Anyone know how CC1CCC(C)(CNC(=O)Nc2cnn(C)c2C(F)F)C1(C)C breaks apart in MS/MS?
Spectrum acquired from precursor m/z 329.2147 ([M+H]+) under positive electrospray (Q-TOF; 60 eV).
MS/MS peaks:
74.041 -- 21
81.046 -- 3
85.033 -- 14
128.063 -- 100
133.051 -- 3
151.062 -- 9 [C6H7N4O+]
154.042 -- 24 [C6H5FN3O+]
